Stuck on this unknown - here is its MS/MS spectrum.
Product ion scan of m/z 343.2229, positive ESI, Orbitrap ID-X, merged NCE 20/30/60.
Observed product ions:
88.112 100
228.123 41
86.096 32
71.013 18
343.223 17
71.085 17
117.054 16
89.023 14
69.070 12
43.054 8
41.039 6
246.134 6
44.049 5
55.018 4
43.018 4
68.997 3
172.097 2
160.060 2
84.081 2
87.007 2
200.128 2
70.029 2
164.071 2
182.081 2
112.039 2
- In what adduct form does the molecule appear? [M+H]+
- Which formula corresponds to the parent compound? C17H30N2O5
- Structural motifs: ester, amide, epoxide
- What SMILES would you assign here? CCOC(=O)C1OC1C(=O)NC(CC(C)C)C(=O)NCCC(C)C
- Which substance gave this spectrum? Aloxistatin
